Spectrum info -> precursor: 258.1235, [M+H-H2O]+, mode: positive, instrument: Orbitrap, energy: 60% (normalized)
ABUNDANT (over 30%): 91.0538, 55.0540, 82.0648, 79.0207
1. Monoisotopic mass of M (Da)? 275.1270
2. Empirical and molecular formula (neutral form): C14H17N3O3
3. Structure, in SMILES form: c1ccc(CON2C(=O)N3CC2CCC3C(N)=O)cc1
